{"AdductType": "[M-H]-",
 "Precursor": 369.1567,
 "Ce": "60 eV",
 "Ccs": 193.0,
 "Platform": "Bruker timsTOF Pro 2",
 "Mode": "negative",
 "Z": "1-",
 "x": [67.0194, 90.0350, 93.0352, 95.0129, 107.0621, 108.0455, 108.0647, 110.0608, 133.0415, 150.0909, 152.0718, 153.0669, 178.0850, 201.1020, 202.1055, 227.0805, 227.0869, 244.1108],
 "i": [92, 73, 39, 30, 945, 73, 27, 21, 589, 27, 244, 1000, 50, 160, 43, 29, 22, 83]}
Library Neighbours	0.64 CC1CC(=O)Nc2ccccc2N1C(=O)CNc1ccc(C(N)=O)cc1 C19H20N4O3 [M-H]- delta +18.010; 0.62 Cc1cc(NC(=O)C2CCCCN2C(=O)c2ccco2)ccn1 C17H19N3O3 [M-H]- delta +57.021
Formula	C19H22N4O4
Fragments	153.0669 C7H9N2O2-; 152.0718 C8H10NO2-; 133.0415 C7H5N2O-; 107.0621 C6H7N2-; 67.0194 C4H3O-
Rdbe	11
Smiles	c1(NC(=O)NC)cccc(NC(=O)C2CCCCN2C(=O)c2ccco2)c1
